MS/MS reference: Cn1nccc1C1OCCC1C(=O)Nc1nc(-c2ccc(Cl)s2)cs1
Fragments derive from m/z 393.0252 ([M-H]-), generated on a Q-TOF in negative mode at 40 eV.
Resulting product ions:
m/z: 71.9905, 136.9527, 149.0354, 177.9663, 178.9737, 213.9430, 214.9511, 219.0889, 302.0421, 330.0358, 357.0491, 393.0250
INTENSITY: 0.03, 0.03, 0.03, 0.04, 0.09, 0.27, 0.67, 1.00, 0.05, 0.02, 0.11, 0.22
ann: -, -, C7H5N2O2-, C7H2N2S2-, C7H3N2S2-, C7H3ClN2S2-, C7H4ClN2S2-, -, -, C15H12N3O2S2-, C16H13N4O2S2-, C16H14ClN4O2S2-
CCS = 205.1
